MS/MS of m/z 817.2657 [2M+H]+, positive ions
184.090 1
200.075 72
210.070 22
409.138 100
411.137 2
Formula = C18H24N4O3S2
Fragments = 210.070 C9H12N3OS+
Smiles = O=C(NCCS(=O)(=O)Cc1ccccc1)Nc1nnc(C2CCCCC2)s1
Instrument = Bruker timsTOF Pro 2
Collision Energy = 40 eV
Ccs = 289.5
